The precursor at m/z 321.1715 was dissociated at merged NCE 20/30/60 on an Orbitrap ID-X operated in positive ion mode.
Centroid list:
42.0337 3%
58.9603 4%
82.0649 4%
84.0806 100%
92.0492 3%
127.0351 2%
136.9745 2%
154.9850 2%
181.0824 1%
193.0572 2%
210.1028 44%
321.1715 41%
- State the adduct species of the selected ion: [M+H]+
- MolecularFormula: C19H20N4O
- Write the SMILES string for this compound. c12ccccc1nc(-c1ccc(NC(=O)C3CCCN3C)cc1)[nH]2
